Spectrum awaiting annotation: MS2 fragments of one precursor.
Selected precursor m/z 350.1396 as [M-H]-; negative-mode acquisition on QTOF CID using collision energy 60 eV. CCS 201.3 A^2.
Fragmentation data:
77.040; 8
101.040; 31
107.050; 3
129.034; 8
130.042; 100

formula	C21H21NO4
smiles	CC1COC(c2ccccc2)CN1Cc1ccc2oc(C(=O)O)cc2c1
